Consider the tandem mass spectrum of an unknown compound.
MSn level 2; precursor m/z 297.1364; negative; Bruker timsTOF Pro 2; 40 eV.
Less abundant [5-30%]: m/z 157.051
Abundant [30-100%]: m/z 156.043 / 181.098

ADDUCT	[M-H]-
FORMULA	C16H18N4O2
SMILES	CC1CC(c2nc(-c3ccnc4[nH]ccc34)no2)CC(C)O1
